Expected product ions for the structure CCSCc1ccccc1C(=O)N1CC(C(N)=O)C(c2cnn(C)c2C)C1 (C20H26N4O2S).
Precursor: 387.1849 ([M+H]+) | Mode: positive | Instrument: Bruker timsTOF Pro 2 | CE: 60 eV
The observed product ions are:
mass	abundance	Annotation
151.0215	100	C8H7OS+
91.0544	45	C7H7+
118.0415	8
153.0186	6
146.0601	3	C9H8NO+
90.0465	2	C7H6+
